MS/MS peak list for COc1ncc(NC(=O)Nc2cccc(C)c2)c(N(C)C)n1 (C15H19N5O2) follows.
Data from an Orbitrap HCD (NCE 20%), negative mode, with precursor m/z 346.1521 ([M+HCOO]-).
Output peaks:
Abundant (>30%): [44.998 106.066 [C7H8N-] 167.093 [C7H11N4O-] 268.119 [C14H14N5O-] 300.145 [C15H18N5O2-]]
Less abundant (5-30%): [152.070 [C6H8N4O-]]
